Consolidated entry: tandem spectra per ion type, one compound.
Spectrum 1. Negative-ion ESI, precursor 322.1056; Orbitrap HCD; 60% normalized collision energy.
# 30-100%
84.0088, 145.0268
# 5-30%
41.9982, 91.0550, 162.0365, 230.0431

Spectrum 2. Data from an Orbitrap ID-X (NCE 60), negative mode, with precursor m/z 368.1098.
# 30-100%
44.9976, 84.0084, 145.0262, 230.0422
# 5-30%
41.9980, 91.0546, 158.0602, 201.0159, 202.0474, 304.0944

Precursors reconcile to 323.1129 from 322.1056 as [M-H]-, 323.1116 from 368.1098 as [M+HCOO]-.
FORMULA	C17H16F3NO2
FRAGMENTS	from the [M-H]- precursor, 230.0431 C10H7F3NO2-; 145.0268 C7H4F3-; 91.0550 C7H7-; 84.0088 C3H2NO2-; 41.9982 CNO-
SMILES	O=C(NCC(O)Cc1ccccc1)c1cccc(C(F)(F)F)c1
